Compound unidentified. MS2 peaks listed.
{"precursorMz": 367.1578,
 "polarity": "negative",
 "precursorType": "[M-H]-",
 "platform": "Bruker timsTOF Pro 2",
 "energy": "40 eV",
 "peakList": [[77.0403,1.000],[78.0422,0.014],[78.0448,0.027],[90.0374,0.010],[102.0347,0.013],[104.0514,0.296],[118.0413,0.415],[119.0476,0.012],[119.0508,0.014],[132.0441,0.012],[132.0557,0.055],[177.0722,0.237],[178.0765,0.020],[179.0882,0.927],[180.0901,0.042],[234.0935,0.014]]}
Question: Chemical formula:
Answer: C20H21FN4O2
Question: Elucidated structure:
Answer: O=C(Cn1nnc2ccccc21)NCC1(c2cccc(F)c2)CCOCC1
Question: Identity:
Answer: 2-(1H-1,2,3-benzotriazol-1-yl)-N-{[4-(3-fluorophenyl)oxan-4-yl]methyl}acetamide
